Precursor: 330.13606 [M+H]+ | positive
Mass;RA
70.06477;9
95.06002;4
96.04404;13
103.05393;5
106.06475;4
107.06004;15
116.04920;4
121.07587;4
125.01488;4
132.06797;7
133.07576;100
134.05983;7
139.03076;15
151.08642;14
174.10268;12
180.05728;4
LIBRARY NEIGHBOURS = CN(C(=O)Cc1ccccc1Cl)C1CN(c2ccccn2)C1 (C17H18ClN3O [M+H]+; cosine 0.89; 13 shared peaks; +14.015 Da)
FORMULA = C18H20ClN3O
FRAGMENTS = 139.03076 C8H8Cl+; 133.07576 C8H9N2+; 107.06004 C6H7N2+
SMILES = CN(C(=O)CCc1cccc(Cl)c1)C1CN(c2ccccn2)C1
INSTRUMENT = Orbitrap ID-X
COLLISION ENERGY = NCE 60
